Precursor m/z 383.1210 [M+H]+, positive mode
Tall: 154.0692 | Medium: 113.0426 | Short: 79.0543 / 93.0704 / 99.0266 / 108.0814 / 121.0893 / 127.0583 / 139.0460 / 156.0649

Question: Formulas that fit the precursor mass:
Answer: C16H22N4O3S2 (+1.0 ppm), C14H23ClN2O8 (-1.5 ppm), C12H23F4N2O3PS (+8.9 ppm); 153 CHNOPSFCl formulas within 10 ppm
Question: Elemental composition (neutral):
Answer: C16H22N4O3S2
Question: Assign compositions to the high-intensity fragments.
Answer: 154.0692 C8H12NS+
Question: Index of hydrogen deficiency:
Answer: 8
Question: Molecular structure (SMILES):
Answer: c12c(ncn(Cc3nc(C(C)(C)C)cs3)c1=O)CN(S(C)(=O)=O)CC2
Question: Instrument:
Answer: Bruker timsTOF Pro 2
Question: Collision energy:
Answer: 40 eV
Question: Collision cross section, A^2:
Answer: 187.7
